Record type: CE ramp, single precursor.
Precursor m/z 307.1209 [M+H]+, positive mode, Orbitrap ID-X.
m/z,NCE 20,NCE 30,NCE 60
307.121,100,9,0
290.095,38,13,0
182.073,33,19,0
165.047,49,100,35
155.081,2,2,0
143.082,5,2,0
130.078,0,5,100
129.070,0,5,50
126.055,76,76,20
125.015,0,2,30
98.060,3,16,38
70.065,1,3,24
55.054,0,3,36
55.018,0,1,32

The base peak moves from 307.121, C16H20ClN2O2+, at the lowest energy to 130.078, C10H10+, at the highest.
FRAGMENTS	290.095 C16H17ClNO2+, 182.073 C10H13ClN+, 165.047 C10H10Cl+, 130.078 C10H10+, 129.070 C10H9+, 126.055 C6H8NO2+, 125.015 C7H6Cl+, 98.060 C5H8NO+
FORMULA	C16H19ClN2O2
SMILES	O=C1CC(C(=O)N2CCCC2c2ccc(Cl)cc2)CCN1
